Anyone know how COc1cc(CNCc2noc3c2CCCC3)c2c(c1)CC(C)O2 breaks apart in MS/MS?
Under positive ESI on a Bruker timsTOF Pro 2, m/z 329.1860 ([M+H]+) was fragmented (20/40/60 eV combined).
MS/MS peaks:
s [over 30%]: 177.0919 | m [5 to 30%]: 91.0545	115.0546	117.0702	119.0860	134.0733	149.0968	162.0681 | w [up to 5%]: 119.0496	121.0653	147.0448
